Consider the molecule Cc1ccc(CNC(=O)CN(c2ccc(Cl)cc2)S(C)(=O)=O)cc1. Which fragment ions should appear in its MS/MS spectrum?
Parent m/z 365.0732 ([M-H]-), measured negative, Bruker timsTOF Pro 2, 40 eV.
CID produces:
mz:63.963 ab:8 (O2S-);
mz:78.974 ab:24;
mz:78.986 ab:43 (CH3O2S-);
mz:91.056 ab:8 (C7H7-);
mz:93.997 ab:100 (CH4NO2S-);
mz:111.001 ab:21 (C6H4Cl-);
mz:118.066 ab:2 (C8H8N-);
mz:125.016 ab:4 (C7H6Cl-);
mz:126.011 ab:15 (C6H5ClN-);
mz:136.007 ab:3 (C3H6NO3S-);
mz:138.011 ab:9 (C7H5ClN-);
mz:150.011 ab:6 (C8H5ClN-);
mz:166.006 ab:8 (C8H5ClNO-);
mz:230.074 ab:27;
mz:240.059 ab:3;
mz:287.096 ab:30 (C16H16ClN2O-)
Ion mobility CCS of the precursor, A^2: 189.3
